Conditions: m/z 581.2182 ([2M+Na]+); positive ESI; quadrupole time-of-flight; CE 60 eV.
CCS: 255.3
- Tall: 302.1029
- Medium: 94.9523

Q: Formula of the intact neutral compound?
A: C12H17N5OS
